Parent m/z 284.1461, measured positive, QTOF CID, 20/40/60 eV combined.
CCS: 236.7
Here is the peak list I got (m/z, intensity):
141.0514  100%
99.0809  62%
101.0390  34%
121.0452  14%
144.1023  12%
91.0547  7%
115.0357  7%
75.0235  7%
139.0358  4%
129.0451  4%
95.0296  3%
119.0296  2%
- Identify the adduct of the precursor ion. [M+H]+
- How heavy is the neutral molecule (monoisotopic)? 283.1384
- Neutral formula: C15H19F2NO2
- In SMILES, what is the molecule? CC1CC(C)C(C(=O)NC(C)c2ccc(F)c(F)c2)O1
